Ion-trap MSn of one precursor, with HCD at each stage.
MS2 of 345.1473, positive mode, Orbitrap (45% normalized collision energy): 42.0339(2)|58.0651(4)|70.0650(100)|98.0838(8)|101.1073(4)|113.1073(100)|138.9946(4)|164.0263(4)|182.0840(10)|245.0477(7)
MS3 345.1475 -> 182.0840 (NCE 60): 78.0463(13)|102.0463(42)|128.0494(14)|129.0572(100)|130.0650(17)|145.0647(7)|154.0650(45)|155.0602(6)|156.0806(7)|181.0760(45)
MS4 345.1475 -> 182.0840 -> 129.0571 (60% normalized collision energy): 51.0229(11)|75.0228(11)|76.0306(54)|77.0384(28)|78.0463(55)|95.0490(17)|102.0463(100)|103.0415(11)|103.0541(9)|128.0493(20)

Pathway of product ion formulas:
C18H22ClN4O+ -(C6H12ClN2O)-> C12H10N2+ -(C3H3N)-> C9H7N+
Adduct	[M+H]+
Formula	C18H21ClN4O
Smiles	CN1CCN(CC(C#N)Cc2cc(-c3ccccc3Cl)on2)CC1
